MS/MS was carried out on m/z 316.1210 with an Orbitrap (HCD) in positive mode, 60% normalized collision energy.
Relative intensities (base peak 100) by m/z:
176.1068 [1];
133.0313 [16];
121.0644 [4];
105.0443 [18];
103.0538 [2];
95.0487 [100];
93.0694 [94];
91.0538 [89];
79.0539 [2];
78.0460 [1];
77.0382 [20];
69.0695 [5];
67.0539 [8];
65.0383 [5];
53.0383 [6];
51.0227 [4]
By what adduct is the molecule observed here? [M+H]+. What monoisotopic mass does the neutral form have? 315.1140. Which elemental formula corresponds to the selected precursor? C14H22NO5S+. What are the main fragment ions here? 133.0313 C5H9O2S+, 95.0487 C6H7O+, 93.0694 C7H9+, 91.0538 C7H7+, 77.0382 C6H5+, 67.0539 C5H7+, 65.0383 C5H5+, 53.0383 C4H5+. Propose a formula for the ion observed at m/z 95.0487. C6H7O+. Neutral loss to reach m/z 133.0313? C9H13NO3. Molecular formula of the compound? C14H21NO5S. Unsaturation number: 5. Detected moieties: carboxylic acid; amide. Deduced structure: C1CCC12CC(C(=O)O)(C(=O)NCC1CCS(=O)(=O)C1)C2.
